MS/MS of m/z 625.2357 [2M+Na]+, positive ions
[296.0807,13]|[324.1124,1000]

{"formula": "C16H16FN3O2", "smiles": "Cc1nnc(C23CCC2CCN3C(=O)c2ccccc2F)o1", "name": "rac-(1R,5R)-2-(2-fluorobenzoyl)-1-(5-methyl-1,3,4-oxadiazol-2-yl)-2-azabicyclo[3.2.0]heptane", "instrument": "Bruker timsTOF Pro 2", "collision_energy": "stepped 20/40/60 eV", "ccs": "243.0"}
